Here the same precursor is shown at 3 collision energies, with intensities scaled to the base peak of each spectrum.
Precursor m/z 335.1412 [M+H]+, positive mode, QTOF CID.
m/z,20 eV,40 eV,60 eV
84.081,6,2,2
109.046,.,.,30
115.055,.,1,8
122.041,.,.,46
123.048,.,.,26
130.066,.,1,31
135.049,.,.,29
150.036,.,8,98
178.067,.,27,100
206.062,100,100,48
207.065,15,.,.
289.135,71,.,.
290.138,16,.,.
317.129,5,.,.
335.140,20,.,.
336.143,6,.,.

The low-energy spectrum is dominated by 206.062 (C11H9FNO2+), the high-energy spectrum by 178.067 (C10H9FNO+).
1. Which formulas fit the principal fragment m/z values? 289.135 C16H18FN2O2+; 206.062 C11H9FNO2+; 178.067 C10H9FNO+; 150.036 C8H5FNO+; 135.049 C8H6FN+; 123.048 C7H6FN+; 122.041 C7H5FN+; 109.046 C7H6F+
2. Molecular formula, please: C17H19FN2O4
3. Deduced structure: O=C(O)C1CCCCN1C(=O)c1cc(N2CCCC2=O)ccc1F
